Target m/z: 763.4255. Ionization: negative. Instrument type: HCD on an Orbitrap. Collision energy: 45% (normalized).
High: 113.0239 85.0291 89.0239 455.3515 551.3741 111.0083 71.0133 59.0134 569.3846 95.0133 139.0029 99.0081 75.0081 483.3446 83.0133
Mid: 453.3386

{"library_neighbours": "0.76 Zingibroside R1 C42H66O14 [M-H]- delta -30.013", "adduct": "[M-H]-", "formula": "C41H64O13", "fragments": "113.0239 C5H5O3-; 89.0239 C3H5O3-; 85.0291 C4H5O2-", "class": "Lipids and lipid-like molecules > Prenol lipids > Terpene glycosides", "np_class": "Terpenoids; Triterpenoids", "smiles": "CC1(C)CCC2(C(=O)O)CCC3(C)C(=CCC4C5(C)CCC(OC6OC(C(=O)O)C(O)C(OC7OCC(O)C(O)C7O)C6O)C(C)(C)C5CCC43C)C2C1", "name": "Momordin Ic", "main_genus": "Momordica"}
